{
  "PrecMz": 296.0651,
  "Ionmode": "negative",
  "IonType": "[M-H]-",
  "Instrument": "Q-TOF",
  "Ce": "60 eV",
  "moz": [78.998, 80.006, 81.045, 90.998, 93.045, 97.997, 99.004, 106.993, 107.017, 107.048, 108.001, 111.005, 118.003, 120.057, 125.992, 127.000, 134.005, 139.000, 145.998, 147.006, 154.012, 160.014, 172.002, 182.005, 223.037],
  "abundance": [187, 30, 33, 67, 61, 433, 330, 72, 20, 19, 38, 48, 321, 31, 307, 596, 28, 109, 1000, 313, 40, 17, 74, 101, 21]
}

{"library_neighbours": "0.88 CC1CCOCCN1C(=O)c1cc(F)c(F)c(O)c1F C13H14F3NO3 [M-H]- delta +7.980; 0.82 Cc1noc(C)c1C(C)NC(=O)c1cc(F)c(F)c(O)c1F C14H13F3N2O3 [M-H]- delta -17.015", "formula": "C13H10F3N3O2", "smiles": "O=C(c1cc(F)c(F)c(O)c1F)N1CCc2[nH]ncc2C1"}
